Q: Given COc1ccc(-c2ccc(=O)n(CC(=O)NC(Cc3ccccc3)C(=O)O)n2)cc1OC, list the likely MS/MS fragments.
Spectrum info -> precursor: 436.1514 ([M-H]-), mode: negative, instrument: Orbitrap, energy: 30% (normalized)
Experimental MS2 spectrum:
+++ [over 30%]: 147.0439, 164.0703 [C9H10NO2-], 173.0707 [C10H9N2O-], 175.0863 [C10H11N2O-], 190.0494 [C10H8NO3-]
++ [5 to 30%]: 118.0652 [C8H8N-], 203.0571, 231.0756 [C12H11N2O3-]
